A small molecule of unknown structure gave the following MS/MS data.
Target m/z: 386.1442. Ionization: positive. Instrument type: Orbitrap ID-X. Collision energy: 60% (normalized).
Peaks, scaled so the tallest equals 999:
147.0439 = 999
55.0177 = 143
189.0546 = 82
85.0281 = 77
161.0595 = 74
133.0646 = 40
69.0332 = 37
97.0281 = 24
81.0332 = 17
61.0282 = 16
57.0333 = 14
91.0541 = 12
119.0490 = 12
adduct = [M+NH4]+
formula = C17H20O9
np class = Shikimates and Phenylpropanoids / Coumarins / Simple coumarins
smiles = O=C(O)CCc1cc2ccoc2cc1OC1OC(CO)C(O)C(O)C1O
name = Cnidioside A
main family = Apiaceae
